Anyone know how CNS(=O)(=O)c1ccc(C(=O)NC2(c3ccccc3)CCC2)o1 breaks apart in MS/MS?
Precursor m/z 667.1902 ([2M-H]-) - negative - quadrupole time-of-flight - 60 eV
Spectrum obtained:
63.9623 12 O2S-
64.9711 5 HO2S-
93.9976 14 CH4NO2S-
96.0456 100 C5H6NO-
105.0006 5 C3H5O2S-
112.0421 23 C5H6NO2-
132.0146 10
160.0070 91 C5H6NO3S-
210.0572 8 C13H8NO2-
212.0715 17 C13H10NO2-
238.0888 12 C15H12NO2-
305.0603 95 C14H13N2O4S-
